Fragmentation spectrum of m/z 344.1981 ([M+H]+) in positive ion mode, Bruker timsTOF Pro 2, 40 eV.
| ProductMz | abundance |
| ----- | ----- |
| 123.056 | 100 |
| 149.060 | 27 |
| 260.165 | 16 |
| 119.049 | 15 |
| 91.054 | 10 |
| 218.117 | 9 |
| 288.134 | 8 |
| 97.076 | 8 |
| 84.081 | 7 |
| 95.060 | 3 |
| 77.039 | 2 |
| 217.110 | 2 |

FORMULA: C19H25N3O3
SMILES: c1cc(CCNC(=O)c2cnn(C(C)(C)C)c2CC)cc2c1OCO2
NAME: N-[2-(1,3-dioxaindan-5-yl)ethyl]-1-tert-butyl-5-ethyl-1H-pyrazole-4-carboxamide
